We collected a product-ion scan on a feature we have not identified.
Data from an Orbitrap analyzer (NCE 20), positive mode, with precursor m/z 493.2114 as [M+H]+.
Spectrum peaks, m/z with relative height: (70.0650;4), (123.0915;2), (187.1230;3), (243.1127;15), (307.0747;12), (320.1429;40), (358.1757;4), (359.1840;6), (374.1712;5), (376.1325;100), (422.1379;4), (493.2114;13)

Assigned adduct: [M+H]+. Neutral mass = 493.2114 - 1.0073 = 492.2041 Da.
There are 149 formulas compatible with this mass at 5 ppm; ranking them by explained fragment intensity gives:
C17H31ClFN10O2P -0.1 ppm, 100%
C23H32N4O6S -0.3 ppm, 100%
C25H29N6O3P +0.5 ppm, 98%
C21H26F2N8O4 -0.8 ppm, 98%
Tied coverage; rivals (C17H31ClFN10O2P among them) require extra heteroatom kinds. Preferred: C23H32N4O6S, -0.3 ppm, RDBE 10.
Product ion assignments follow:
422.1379 C19H24N3O6S+, loss of pyrrolidine (C4H9N)
376.1325 C18H22N3O4S+, loss of C5H11NO2
358.1757 C19H24N3O4+, loss of C4H9NO2S
320.1429 C16H22N3O2S+, loss of C7H11NO4
307.0747 C14H15N2O4S+, loss of C9H18N2O2
243.1127 C14H15N2O2+, loss of C9H18N2O4S
70.0650 C4H8N+, loss of C19H25N3O6S; pyrrolinium (proline/pyrrolidine immonium)
Note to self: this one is O=C(CN1C(=O)C2CCCCN2c2ccc(S(=O)(=O)N3CCCC3)cc21)NCC1COCCO1, C23H32N4O6S.
Exact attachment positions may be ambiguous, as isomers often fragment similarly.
